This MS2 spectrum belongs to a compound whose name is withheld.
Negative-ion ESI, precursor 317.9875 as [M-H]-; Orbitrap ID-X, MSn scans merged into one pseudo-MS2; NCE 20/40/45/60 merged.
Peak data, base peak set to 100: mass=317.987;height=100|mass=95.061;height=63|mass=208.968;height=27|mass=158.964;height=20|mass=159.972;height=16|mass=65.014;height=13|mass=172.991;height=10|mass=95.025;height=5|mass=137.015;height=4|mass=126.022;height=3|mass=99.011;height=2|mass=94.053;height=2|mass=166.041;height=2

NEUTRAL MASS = 318.9949
PRECURSOR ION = C11H10Cl2N3O2S-
FRAGMENTS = 159.972 C6H4Cl2N-, 158.964 C6H3Cl2N-, 95.061 C5H7N2-
FORMULA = C11H11Cl2N3O2S
RDBE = 7
GROUPS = aniline nitrogen, sulfonamide, benzene ring, pyrazole, aryl chloride
SMILES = Cc1nn(C)cc1S(=O)(=O)Nc1ccc(Cl)c(Cl)c1
